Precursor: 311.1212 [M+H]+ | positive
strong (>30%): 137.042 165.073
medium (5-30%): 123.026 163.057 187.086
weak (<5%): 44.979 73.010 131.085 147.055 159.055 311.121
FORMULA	C18H18N2OS
PRECURSOR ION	C18H19N2OS+
FRAGMENTS	187.086 C11H11N2O+, 165.073 C10H13S+, 137.042 C8H9S+
SMILES	Cc1ccc(SCCCn2cnc3ccccc3c2=O)cc1
INSTRUMENT	Orbitrap ID-X
COLLISION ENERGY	30% (normalized)
